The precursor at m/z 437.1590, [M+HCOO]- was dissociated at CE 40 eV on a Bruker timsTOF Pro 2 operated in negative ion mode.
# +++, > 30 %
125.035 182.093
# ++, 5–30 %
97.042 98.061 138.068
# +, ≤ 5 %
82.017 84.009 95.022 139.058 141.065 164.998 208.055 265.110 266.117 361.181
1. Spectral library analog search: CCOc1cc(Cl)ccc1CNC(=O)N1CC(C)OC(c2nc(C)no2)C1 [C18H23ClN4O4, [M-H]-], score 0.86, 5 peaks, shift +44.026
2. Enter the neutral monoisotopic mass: 392.1615
3. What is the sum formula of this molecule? C19H25ClN4O3
4. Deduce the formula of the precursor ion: C20H26ClN4O5-
5. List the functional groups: urea; benzene ring; morpholine; aryl chloride
6. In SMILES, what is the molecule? CC(C)C(NC(=O)N1CC(C)OC(c2nc(C)no2)C1)c1ccccc1Cl
